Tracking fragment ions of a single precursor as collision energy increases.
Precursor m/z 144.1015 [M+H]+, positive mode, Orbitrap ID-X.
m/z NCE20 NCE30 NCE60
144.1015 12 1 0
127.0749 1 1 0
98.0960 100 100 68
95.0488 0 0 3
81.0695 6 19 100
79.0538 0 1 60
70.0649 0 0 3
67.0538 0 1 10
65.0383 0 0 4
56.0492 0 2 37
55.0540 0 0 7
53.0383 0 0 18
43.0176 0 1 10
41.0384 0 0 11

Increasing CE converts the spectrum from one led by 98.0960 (C6H12N+) to one led by 81.0695 (C6H9+).
Fragments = 98.0960 C6H12N+; 81.0695 C6H9+; 79.0538 C6H7+; 56.0492 C3H6N+; 53.0383 C4H5+; 43.0176 C2H3O+; 41.0384 C3H5+
Formula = C7H13NO2
Class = Organic acids and derivatives > Carboxylic acids and derivatives
Smiles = NC1(C(=O)O)CCCCC1
